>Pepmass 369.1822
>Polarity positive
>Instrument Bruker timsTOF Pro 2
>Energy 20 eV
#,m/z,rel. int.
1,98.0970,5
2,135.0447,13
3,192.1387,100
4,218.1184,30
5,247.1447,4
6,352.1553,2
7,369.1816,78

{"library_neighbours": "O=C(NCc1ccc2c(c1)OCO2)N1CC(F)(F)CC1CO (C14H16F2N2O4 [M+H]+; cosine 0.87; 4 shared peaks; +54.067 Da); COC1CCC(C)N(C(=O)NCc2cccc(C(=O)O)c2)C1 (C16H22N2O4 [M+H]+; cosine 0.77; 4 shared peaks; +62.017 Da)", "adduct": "[M+H]+", "neutral_mass": "368.1736", "candidate_formulas": "C15H26F2N2O6 (-2.6 ppm), C21H24N2O4 (+3.6 ppm), C9H24F4N8OS (+5.2 ppm), C17H26FN4O2P (-7.7 ppm), C20H30Cl2N2 (-10.0 ppm); 68 CHNOPSFCl formulas within 10 ppm", "formula": "C21H24N2O4", "fragments": "247.1447 C14H19N2O2+, 218.1184 C13H16NO2+, 192.1387 C12H18NO+, 135.0447 C8H7O2+, 98.0970 C6H12N+", "smiles": "O=C(NCc1cccc2c1OCO2)N1CCC(COc2ccccc2)CC1"}
